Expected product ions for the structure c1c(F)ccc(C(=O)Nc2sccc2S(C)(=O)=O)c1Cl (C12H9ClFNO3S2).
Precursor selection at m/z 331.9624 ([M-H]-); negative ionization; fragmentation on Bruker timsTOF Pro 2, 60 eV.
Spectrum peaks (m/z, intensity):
{"MZ": [63.965,78.984,78.989,95.991,95.994,141.996,159.951,187.997,251.965,251.971,251.979], "abundance": [0.09,0.11,0.18,0.65,0.26,0.17,0.09,1.00,0.25,0.25,0.27]}
